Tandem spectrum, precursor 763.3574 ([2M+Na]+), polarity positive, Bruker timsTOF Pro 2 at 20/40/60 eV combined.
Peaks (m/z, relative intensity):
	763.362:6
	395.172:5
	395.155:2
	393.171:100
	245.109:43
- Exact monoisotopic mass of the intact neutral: 370.1827
- What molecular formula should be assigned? C20H26N4OS
- Structure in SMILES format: CNc1ccc(NC(=O)N2CCCC(c3nc4c(s3)CCCC4)C2)cc1
